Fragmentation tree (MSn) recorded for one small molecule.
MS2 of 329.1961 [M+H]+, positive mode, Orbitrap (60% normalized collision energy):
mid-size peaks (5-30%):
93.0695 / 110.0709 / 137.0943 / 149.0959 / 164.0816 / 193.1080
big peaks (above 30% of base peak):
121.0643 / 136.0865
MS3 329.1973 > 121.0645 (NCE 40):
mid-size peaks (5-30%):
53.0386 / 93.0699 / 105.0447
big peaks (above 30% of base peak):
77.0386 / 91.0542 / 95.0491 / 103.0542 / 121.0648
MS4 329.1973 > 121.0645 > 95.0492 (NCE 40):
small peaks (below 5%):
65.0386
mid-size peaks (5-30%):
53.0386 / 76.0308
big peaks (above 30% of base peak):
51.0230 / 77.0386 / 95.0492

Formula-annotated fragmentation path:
C18H25N4O2+ -(C10H16N4O)-> C8H9O+ -(C2H2)-> C6H7O+
Formula: C18H24N4O2
Smiles: CCOc1ccccc1CCNC(=O)C1CCc2nc(C)nn2C1
